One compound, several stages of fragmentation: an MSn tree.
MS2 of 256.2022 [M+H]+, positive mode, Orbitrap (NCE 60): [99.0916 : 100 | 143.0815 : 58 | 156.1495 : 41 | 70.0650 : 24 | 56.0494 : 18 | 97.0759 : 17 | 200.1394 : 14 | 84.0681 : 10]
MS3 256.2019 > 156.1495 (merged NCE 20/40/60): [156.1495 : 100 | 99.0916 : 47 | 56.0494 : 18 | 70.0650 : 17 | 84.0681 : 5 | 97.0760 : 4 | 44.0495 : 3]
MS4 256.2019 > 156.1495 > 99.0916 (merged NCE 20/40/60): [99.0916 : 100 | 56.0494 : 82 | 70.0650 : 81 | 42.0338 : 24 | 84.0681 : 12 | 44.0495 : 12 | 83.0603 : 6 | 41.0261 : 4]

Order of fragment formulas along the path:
C13H26N3O2+ -(C5H8O2)-> C8H18N3+ -(C3H7N)-> C5H11N2+
What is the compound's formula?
C13H25N3O2
Write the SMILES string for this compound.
CC(C)(C)OC(=O)N1CCN(CC2CNC2)CC1
